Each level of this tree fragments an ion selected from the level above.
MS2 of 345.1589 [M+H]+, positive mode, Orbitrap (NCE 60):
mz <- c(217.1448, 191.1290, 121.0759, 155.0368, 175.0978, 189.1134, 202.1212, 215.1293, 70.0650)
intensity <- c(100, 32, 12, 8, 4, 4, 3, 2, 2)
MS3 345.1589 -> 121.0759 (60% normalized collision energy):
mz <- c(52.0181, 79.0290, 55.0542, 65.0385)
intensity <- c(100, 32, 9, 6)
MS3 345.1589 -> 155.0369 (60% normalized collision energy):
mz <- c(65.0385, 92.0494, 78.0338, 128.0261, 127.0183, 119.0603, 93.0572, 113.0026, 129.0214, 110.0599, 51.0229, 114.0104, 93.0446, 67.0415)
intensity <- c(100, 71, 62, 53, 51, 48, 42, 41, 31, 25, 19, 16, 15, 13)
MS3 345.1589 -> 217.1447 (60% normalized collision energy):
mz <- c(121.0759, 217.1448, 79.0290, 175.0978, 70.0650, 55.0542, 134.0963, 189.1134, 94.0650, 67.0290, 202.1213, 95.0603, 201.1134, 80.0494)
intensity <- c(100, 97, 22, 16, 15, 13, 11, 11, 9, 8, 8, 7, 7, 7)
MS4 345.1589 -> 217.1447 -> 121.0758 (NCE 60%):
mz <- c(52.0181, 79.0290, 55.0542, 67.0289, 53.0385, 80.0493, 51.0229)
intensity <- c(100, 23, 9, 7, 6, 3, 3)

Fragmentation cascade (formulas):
C17H22ClN6+ -(C10H13ClN4)-> C7H9N2+
C17H22ClN6+ -(C10H14N4)-> C7H8ClN2+
C17H22ClN6+ -(C5H5ClN2)-> C12H17N4+ -(C5H8N2)-> C7H9N2+
Give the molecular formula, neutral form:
C17H21ClN6
Name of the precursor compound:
4-[4-(3-CHLOROPYRIDIN-4-YL)PIPERAZIN-1-YL]-6-(PYRROLIDIN-1-YL)PYRIMIDINE
Suggested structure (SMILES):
Clc1cnccc1N1CCN(c2cc(N3CCCC3)ncn2)CC1
